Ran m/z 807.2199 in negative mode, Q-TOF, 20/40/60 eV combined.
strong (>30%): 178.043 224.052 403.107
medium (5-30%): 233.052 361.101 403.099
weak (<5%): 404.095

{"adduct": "[2M-H]-", "formula": "C19H18F2N4O2S", "groups": "amide; benzene ring; thiophene; pyrimidine", "smiles": "Cc1nc(N)c2c(C)c(C(=O)NC3CC3c3ccc(OC(F)F)cc3)sc2n1", "name": "4-amino-N-[(1R,2S)-2-[4-(difluoromethoxy)phenyl]cyclopropyl]-2,5-dimethylthieno[2,3-d]pyrimidine-6-carboxamide"}
